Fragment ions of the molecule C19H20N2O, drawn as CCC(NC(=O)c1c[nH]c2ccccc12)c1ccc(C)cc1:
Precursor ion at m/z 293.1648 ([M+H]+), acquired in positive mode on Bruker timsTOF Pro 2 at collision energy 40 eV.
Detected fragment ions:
large, above 30% of base peak: 105.070 [C8H9+] | medium, 5-30%: 118.065 [C8H8N+] / 133.102 [C10H13+] / 144.045 [C9H6NO+] | small, below 5%: 77.038 [C6H5+] / 79.054 [C6H7+] / 161.070 [C9H9N2O+]
Collision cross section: 172.2
